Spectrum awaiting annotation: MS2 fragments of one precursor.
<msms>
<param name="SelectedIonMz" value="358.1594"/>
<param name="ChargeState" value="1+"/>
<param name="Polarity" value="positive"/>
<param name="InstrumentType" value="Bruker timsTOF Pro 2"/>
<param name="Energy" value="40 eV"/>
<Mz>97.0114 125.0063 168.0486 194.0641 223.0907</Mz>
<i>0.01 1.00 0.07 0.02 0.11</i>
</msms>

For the [M+H]+ case the neutral comes to 358.1594 - 1.0073 = 357.1521 Da.
Of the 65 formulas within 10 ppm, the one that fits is C19H23N3O2S (+2.9 ppm, RDBE 10).
How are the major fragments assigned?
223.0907 C11H15N2OS+, loss of C8H9NO
168.0486 C8H10NOS+, loss of C11H14N2O
125.0063 C6H5OS+, loss of C13H19N3O
Structural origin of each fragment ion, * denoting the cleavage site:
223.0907 *CN1CCN(C(=O)c2ccc(C)s2)CC1
125.0063 *C(=O)c1ccc(C)s1
Final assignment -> N-methyl-2-[4-(5-methylthiophene-2-carbonyl)piperazin-1-yl]-N-phenylacetamide, C19H23N3O2S, Cc1ccc(C(=O)N2CCN(CC(=O)N(C)c3ccccc3)CC2)s1
